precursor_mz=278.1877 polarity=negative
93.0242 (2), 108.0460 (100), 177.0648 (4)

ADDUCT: [M-H]-
NEUTRAL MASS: 279.1947
FORMULA: C15H25N3O2
GROUPS: amide, tertiary amine, pyridine
SMILES: Cc1cc(O)nc(C(=O)NC(CC(C)C)CN(C)C)c1
INSTRUMENT: Bruker timsTOF Pro 2
COLLISION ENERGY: 40 eV
CCS: 180.1
